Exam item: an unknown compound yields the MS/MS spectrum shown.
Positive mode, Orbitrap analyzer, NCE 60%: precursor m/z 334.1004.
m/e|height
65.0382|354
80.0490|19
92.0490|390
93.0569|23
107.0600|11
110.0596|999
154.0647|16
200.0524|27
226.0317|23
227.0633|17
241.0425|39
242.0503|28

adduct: [M+H]+
neutral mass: 333.0936
precursor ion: C19H16N3OS+
fragments: 241.0425 C13H9N2OS+, 92.0490 C6H6N+
formula: C19H15N3OS
rdbe: 14
class: Organoheterocyclic compounds > Thienopyrimidines
groups: benzene ring, pyridine, thiophene, pyrimidine
smiles: Cc1ccc(-c2csc3c(=O)n(Cc4ccccn4)cnc23)cc1
name: 7-(4-METHYLPHENYL)-3-[(PYRIDIN-2-YL)METHYL]-3H,4H-THIENO[3,2-D]PYRIMIDIN-4-ONE
